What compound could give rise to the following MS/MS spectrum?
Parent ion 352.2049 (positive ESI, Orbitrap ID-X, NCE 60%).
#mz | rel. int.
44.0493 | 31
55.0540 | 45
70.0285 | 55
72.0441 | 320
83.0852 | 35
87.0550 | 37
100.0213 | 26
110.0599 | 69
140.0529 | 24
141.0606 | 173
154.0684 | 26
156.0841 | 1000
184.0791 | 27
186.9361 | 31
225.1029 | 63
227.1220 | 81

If [M+H]+ is correct, the neutral compound is 352.2049 - 1.0073 = 351.1976 Da.
Tolerance 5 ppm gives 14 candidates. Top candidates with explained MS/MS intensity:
C10H25N9O5 -0.7 ppm, 84%
C18H29N3O2S -1.2 ppm, 95%
C11H26FN9OS +3.2 ppm, 95%
C15H30FN3O3S -4.5 ppm, 95%
Result: C18H29N3O2S (-1.2 ppm, RDBE 6). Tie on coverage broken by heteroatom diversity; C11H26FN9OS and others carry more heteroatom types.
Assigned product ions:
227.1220 C11H19N2OS+, loss of C7H11NO
156.0841 C8H14NS+, loss of C10H16N2O2
141.0606 C7H11NS+, loss of C11H19N2O2
110.0599 C6H8NO+, loss of C12H22N2OS
87.0550 C3H7N2O+, loss of C15H23NOS
83.0852 C6H11+, loss of C12H19N3O2S
72.0441 C3H6NO+, loss of C15H24N2OS
70.0285 C3H4NO+, loss of C15H26N2OS
55.0540 C4H7+, loss of C14H23N3O2S
Product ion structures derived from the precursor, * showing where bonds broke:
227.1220 *N1CCOC(c2nc(C(C)(C)C)cs2)C1
156.0841 *C(*)c1nc(C(C)(C)C)cs1
141.0606 *c1nc(C(C)(C)C)cs1
83.0852 *C1CCCCC1
Formula C18H29N3O2S - structure CC(C)(C)c1csc(C2CN(C(=O)NC3CCCCC3)CCO2)n1.
